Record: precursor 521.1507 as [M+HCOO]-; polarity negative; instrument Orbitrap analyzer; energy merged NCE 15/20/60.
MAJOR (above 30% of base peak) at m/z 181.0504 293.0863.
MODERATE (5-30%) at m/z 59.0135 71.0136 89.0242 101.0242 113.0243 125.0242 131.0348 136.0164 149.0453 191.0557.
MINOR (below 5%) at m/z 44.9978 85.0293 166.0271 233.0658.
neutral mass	476.1530
precursor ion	C21H29O15-
diagnostic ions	113.0243 = hexuronic-acid or hexose ring fragment, 59.0135 = acetate or sugar cross-ring ion
formula	C20H28O13
rdbe	7
class	Organic oxygen compounds > Organooxygen compounds > Carbohydrates and carbohydrate conjugates
groups	ester, alcohol, methoxy, glycoside, benzene ring
smiles	COC(=O)c1ccc(OC)cc1OC1OC(COC2OCC(O)C(O)C2O)C(O)C(O)C1O
name	Primeverin
